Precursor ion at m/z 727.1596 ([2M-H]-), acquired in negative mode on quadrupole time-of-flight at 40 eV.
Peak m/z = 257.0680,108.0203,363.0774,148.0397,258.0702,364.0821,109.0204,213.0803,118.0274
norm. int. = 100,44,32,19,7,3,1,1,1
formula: C15H16N4O5S
smiles: CS(=O)(=O)CCn1ccc(NC(=O)Cn2c(=O)oc3ccccc32)n1
